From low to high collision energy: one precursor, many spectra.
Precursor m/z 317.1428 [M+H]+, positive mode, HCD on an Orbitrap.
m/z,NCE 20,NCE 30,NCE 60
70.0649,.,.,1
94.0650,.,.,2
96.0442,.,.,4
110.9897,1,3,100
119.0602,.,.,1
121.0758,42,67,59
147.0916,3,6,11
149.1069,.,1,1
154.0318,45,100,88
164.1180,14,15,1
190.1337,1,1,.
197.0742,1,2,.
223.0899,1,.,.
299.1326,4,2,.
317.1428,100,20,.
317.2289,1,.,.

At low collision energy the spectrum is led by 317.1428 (C16H21N4OS+); at high energy, 110.9897 (C5H3OS+) takes over.
Question: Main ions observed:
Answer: 164.1180 C9H14N3+, 154.0318 C7H8NOS+, 147.0916 C9H11N2+, 121.0758 C7H9N2+, 110.9897 C5H3OS+
Question: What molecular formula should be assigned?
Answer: C16H20N4OS
Question: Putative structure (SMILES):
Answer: O=C(NCCN1CCN(c2ccccn2)CC1)c1cccs1
